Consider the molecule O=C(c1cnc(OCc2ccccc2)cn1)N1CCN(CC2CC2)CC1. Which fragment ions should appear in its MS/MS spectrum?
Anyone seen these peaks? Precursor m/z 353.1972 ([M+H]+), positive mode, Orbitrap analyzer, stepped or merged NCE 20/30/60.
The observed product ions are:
55.0542:12[C4H7+] 65.0386:2[C5H5+] 91.0543:100[C7H7+] 256.1080:27[C14H14N3O2+] 299.1506:18[C16H19N4O2+] 310.1554:6[C18H20N3O2+] 353.1971:41[C20H25N4O2+]
